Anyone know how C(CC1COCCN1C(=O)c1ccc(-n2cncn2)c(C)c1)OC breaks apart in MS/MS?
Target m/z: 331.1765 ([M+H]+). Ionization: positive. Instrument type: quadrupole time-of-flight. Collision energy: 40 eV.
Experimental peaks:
331.177 100
186.067 80
159.056 39
159.079 29
131.060 9
173.095 8
158.072 7
188.081 7
229.109 7
299.150 5
245.104 5
86.060 4
104.049 4
117.034 3
132.045 3
Collision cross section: 189.4
